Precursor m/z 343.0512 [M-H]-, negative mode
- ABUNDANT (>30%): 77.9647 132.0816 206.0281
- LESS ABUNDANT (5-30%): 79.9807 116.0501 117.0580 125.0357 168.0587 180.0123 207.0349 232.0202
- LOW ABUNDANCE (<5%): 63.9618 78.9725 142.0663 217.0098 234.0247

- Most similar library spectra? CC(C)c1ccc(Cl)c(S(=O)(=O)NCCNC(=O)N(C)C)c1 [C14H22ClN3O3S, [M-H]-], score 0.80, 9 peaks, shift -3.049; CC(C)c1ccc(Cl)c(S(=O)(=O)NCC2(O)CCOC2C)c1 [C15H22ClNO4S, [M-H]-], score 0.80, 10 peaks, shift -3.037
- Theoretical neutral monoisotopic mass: 344.0598
- Formula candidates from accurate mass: C14H17ClN2O4S (-3.7 ppm), C12H10F2N4O6 (+4.8 ppm), C9H15Cl2FN6O3 (+5.2 ppm), C12H8N8O5 (-9.6 ppm); 119 CHNOPSFCl formulas within 10 ppm
- Which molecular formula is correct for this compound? C14H17ClN2O4S
- Write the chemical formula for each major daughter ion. 232.0202 C9H11ClNO2S-, 206.0281 C10H8NO2S-, 180.0123 C8H6NO2S-, 125.0357 C5H5N2O2-, 79.9807 H2NO2S-, 77.9647 NO2S-
- Connectivity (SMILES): CC(C)c1ccc(Cl)c(S(=O)(=O)NC2CC(=O)N(C)C2=O)c1
- Instrument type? Bruker timsTOF Pro 2
- Which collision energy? 60 eV
- CCS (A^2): 177.2
